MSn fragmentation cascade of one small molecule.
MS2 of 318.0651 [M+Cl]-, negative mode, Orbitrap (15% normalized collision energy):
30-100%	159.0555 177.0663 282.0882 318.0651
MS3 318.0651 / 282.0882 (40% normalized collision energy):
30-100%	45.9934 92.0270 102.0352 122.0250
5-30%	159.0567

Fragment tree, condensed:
C15H13ClN3O3-, minus ClH gives C15H12N3O3-
1. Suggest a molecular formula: C15H13N3O3
2. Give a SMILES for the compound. CN1C(=O)c2ccccc2NC1c1ccc([N+](=O)[O-])cc1
